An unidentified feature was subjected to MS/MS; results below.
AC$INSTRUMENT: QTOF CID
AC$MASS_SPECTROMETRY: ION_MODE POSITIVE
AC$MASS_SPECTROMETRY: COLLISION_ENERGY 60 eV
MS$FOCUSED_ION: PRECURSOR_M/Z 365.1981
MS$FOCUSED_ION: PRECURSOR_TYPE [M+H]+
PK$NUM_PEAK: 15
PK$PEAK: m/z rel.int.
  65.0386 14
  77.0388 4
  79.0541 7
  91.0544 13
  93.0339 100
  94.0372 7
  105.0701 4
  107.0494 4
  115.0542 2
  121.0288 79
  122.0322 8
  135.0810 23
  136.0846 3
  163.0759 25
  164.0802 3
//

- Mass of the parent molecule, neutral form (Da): 364.1899
- Which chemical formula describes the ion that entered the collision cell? C21H25N4O2+
- Which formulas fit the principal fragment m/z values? 163.0759 C10H11O2+, 135.0810 C9H11O+, 121.0288 C7H5O2+, 93.0339 C6H5O+, 91.0544 C7H7+, 79.0541 C6H7+, 77.0388 C6H5+, 65.0386 C5H5+
- m/z 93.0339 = C6H5O+
- Determine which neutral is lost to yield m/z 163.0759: C11H14N4
- Characteristic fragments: 77.0388 = phenyl
- Proposed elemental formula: C21H24N4O2
- Rings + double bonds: 12
- Groups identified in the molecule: amide; benzene ring; pyridine; piperidine
- Tentative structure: CCCOc1cccc(C(=O)N2CCC(c3nnc4ccccn34)CC2)c1
